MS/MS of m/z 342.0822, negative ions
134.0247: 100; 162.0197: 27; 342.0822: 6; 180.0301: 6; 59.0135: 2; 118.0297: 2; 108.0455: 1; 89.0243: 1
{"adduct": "[M-H]-", "candidate_formulas": "C9H18ClN5O7 (0.0 ppm), C11H14F5N5S (+1.4 ppm), C14H17NO9 (-2.5 ppm), C10H22ClN5O2S2 (-2.5 ppm), C12H16F3NO7 (+4.6 ppm); 40 CHNOPSFCl formulas within 5 ppm", "formula": "C14H17NO9", "class": "Organooxygen compounds / Carbohydrates and carbohydrate conjugates", "smiles": "O=C1C(OC2OC(CO)C(O)C(O)C2O)Oc2ccccc2N1O", "name": "DIBOA beta-D-glucoside", "main_family": "Acanthaceae", "instrument": "Orbitrap ID-X", "collision_energy": "NCE 15%"}
